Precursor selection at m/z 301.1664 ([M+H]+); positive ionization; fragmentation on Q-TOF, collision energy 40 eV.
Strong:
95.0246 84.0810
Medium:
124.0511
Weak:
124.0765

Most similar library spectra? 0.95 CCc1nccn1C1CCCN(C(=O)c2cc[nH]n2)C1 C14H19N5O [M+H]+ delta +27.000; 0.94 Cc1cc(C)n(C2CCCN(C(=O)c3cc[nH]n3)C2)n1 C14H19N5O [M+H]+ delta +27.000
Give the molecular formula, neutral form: C16H20N4O2
Identify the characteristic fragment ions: 84.0810 = tetrahydropyridinium (piperidine type)
Write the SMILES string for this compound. COc1cccc(NC2CCN(C(=O)c3cc[nH]n3)CC2)c1
Title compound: N-(3-methoxyphenyl)-1-(1H-pyrazole-3-carbonyl)piperidin-4-amine
